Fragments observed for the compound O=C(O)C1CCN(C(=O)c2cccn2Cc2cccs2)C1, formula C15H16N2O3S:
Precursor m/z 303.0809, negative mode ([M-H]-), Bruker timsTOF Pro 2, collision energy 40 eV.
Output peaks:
mz <- c(82.996, 94.066, 94.995, 109.040, 125.031, 133.040, 162.038, 163.087, 166.069, 171.056, 205.044)
intensity <- c(9, 2, 13, 28, 38, 4, 9, 11, 100, 3, 5)
annotation <- c("C4H3S-", NA, "C5H3S-", "C5H5N2O-", NA, "C7H5N2O-", "C9H8NS-", "C9H11N2O-", NA, "C10H7N2O-", "C10H9N2OS-")
CCS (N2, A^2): 179.4
